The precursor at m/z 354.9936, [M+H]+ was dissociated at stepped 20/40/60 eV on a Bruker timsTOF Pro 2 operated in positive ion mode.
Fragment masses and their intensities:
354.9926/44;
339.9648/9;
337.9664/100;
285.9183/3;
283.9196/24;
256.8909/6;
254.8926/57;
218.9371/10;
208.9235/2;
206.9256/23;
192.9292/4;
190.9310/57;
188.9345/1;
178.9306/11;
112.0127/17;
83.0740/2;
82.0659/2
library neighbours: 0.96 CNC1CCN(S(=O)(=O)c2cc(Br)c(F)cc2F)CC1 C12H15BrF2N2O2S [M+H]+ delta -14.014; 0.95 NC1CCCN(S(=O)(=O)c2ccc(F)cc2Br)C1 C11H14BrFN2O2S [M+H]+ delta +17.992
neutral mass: 353.9849
formula: C11H13BrF2N2O2S
groups: primary amine, sulfonamide, benzene ring, piperidine, aryl fluoride, aryl bromide
smiles: c1(F)cc(F)c(Br)cc1S(=O)(=O)N1CCC(N)CC1
